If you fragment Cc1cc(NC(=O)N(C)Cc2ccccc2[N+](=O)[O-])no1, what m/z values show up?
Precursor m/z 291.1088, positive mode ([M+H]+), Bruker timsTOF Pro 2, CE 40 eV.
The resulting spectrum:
High [over 30%]: 78.0468,136.0401
Mid [5 to 30%]: 77.0390,125.0353
Low [up to 5%]: 105.0338,108.0452,132.0683
Ion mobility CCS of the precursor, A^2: 160.4
